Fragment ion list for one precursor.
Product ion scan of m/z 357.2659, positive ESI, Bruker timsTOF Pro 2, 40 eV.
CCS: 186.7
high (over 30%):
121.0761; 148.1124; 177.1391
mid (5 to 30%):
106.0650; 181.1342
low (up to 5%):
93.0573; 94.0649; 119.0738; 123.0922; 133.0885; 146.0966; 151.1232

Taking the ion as [M+H]+, the neutral mass is 357.2659 - 1.0073 = 356.2586 Da.
14 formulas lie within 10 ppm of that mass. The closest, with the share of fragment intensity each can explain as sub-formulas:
C18H33FN4O2 -0.4 ppm, 99%
C19H37N2O2P -1.8 ppm, 99%
C21H32N4O +2.8 ppm, 100%
C18H36N4OS -6.6 ppm, 99%
C14H29FN10 +7.2 ppm, 92%
C21H32N4O accounts for the largest share of fragment intensity and is selected (+2.8 ppm, RDBE 8).
MS2 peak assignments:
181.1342 C10H17N2O+, loss of C11H16N2
177.1391 C11H17N2+, loss of C10H16N2O
148.1124 C10H14N+, loss of C11H19N3O
121.0761 C7H9N2+, loss of C14H24N2O
106.0650 C7H8N+, loss of C14H25N3O
Spectrum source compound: Cc1nn(C)c(C)c1C1OCCC1CNC(CC(C)C)c1ccccn1, C21H32N4O.
